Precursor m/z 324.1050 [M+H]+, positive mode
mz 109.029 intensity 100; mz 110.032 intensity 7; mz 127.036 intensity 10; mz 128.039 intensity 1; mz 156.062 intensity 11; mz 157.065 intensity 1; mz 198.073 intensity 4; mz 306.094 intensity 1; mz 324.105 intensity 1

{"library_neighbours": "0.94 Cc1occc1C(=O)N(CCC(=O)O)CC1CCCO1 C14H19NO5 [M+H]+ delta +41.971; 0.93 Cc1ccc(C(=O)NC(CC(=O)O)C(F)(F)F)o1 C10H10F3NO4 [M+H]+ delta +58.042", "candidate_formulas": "C17H11F2N5 (-1.6 ppm), C16H15F2NO4 (+2.5 ppm), C11H15F6NO3 (+6.5 ppm), C11H22ClN5S2 (-8.6 ppm), C9H20F2NO7P (+9.8 ppm); 58 CHNOPSFCl formulas within 10 ppm", "formula": "C16H15F2NO4", "fragments": "198.073 C10H10F2NO+, 156.062 C8H8F2N+, 127.036 C7H5F2+, 109.029 C6H5O2+", "name": "3-{N-[(2,3-difluorophenyl)methyl]-1-(2-methylfuran-3-yl)formamido}propanoic acid", "smiles": "Fc1cccc(CN(CCC(=O)O)C(=O)c2ccoc2C)c1F", "instrument": "Bruker timsTOF Pro 2", "collision_energy": "stepped 20/40/60 eV", "ccs": "164.7"}
